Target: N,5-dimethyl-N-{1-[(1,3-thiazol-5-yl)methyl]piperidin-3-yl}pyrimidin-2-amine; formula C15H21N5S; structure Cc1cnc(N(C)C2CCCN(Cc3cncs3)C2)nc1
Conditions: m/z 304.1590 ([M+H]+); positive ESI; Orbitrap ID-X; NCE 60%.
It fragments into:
98.0055 100 <C4H4NS+>, 148.0866 5 <C8H10N3+>, 162.1024 2 <C9H12N3+>, 181.0793 7 <C9H13N2S+>
